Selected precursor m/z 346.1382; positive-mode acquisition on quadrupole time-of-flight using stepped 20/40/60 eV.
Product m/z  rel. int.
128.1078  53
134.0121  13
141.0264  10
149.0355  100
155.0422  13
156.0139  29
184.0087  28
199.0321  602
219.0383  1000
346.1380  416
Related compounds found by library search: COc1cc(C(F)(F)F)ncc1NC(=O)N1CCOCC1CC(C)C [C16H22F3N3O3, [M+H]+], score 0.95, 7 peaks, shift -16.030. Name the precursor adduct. [M+H]+. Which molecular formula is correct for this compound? C15H18F3N3O3. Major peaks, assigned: 219.0383 C8H6F3N2O2+, 128.1078 C7H14NO+. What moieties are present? methoxy; urea; pyridine; morpholine; trifluoromethyl. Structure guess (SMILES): COc1cc(C(F)(F)F)ncc1NC(=O)N1CCOCC1C1CC1. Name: 3-cyclopropyl-N-[4-methoxy-6-(trifluoromethyl)pyridin-3-yl]morpholine-4-carboxamide.
